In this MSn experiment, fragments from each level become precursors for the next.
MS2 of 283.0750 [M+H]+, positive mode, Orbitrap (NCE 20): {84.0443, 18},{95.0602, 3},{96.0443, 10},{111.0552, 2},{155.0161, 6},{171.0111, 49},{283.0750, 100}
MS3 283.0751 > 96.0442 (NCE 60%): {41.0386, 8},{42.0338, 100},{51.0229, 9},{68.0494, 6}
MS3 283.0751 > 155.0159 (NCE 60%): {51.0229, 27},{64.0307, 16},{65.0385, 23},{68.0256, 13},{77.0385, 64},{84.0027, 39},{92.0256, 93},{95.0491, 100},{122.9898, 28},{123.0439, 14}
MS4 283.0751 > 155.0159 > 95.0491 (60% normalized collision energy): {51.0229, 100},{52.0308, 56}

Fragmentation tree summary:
C12H15N2O4S+ -(C7H9NO3S)-> C5H6NO+
C12H15N2O4S+ -(C5H8N2O2)-> C7H7O2S+ -(COS)-> C6H7O+
MolecularFormula: C12H14N2O4S
Deduced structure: c1cc(S(=O)(=O)NCc2ocnc2C)ccc1OC
